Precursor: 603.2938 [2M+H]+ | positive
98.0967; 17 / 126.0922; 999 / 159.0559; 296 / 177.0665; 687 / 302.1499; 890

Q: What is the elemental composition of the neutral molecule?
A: C16H19N3O3
Q: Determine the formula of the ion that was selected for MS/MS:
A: C32H39N6O6+
Q: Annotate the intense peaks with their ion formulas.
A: 302.1499 C16H20N3O3+, 177.0665 C9H9N2O2+, 159.0559 C9H7N2O+, 126.0922 C7H12NO+
Q: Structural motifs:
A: ester; lactam; benzene ring; imidazole
Q: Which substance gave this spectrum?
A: 2-(2-oxopiperidin-1-yl)ethyl 1-methyl-1H-1,3-benzodiazole-5-carboxylate
Q: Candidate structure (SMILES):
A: Cn1cnc2cc(C(=O)OCCN3CCCCC3=O)ccc21
Q: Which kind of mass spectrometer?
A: Bruker timsTOF Pro 2
Q: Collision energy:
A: 20/40/60 eV combined
Q: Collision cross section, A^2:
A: 240.8
